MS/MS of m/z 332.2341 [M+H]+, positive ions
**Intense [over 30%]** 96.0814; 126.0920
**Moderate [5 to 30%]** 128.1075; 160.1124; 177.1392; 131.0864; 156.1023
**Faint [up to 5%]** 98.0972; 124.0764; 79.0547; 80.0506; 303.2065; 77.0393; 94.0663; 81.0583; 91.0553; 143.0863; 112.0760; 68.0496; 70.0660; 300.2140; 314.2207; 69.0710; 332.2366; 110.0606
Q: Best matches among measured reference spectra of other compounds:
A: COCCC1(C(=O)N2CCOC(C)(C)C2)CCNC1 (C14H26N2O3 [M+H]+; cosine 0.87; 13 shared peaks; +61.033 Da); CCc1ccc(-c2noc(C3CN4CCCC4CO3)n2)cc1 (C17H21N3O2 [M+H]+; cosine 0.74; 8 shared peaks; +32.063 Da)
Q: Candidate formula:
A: C19H29N3O2
Q: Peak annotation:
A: 177.1392 C11H17N2+, 160.1124 C11H14N+, 156.1023 C8H14NO2+, 131.0864 C10H11+, 128.1075 C7H14NO+, 126.0920 C7H12NO+, 98.0972 C6H12N+, 96.0814 C6H10N+
Q: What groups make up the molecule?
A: amide, methoxy, primary amine, secondary amine, benzene ring, pyrrolidine
Q: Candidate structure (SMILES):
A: COCCC1(C(=O)N2CC(CN)C(c3ccccc3)C2)CCNC1
Q: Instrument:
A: Bruker timsTOF Pro 2
Q: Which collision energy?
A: 40 eV
Q: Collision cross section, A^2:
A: 183.9
